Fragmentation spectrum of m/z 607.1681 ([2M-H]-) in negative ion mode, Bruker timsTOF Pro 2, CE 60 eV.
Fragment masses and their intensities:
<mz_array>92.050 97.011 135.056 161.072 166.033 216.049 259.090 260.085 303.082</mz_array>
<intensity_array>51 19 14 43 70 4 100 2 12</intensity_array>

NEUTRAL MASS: 304.0882
PRECURSOR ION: C30H31N4O6S2-
FRAGMENTS: 166.033 C8H8NOS-; 161.072 C9H9N2O-; 135.056 C7H7N2O-; 97.011 C5H5S-; 92.050 C6H6N-
FORMULA: C15H16N2O3S
RDBE: 9
GROUPS: carboxylic acid, amide, pyridine, thiophene
SMILES: Cc1ncc(C(=O)O)cc1C(=O)NC(C)Cc1ccsc1
